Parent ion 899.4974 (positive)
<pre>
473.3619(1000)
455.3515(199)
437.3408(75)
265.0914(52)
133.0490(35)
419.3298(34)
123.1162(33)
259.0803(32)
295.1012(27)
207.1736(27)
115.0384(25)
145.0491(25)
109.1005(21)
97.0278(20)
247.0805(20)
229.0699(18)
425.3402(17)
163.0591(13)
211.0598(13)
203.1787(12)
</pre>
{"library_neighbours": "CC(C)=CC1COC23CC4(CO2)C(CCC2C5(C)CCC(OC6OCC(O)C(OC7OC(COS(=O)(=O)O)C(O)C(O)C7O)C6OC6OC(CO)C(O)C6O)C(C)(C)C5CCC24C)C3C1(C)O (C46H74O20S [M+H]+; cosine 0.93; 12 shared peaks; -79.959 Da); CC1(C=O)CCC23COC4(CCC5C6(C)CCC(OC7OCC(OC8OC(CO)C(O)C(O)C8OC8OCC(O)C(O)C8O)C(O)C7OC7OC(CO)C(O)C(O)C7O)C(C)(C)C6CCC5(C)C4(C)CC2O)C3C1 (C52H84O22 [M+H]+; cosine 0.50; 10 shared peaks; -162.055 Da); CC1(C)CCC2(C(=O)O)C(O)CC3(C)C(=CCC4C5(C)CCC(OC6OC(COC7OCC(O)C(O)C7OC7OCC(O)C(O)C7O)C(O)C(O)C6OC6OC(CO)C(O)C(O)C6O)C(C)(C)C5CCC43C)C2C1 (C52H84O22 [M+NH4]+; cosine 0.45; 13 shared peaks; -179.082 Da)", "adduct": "[M+H]+", "formula": "C46H74O17", "fragments": "473.3619 C30H49O4+, 455.3515 C30H47O3+, 437.3408 C30H45O2+", "name": "Bacopasaponin C", "smiles": "CC(C)=CC1COC23CC4(CO2)C(CCC2C5(C)CCC(OC6OCC(O)C(OC7OC(CO)C(O)C(O)C7O)C6OC6OC(CO)C(O)C6O)C(C)(C)C5CCC24C)C3C1(C)O", "reported_from": "Bacopa monnieri, Bacopa crenata", "instrument": "Orbitrap ID-X", "collision_energy": "NCE 15%"}
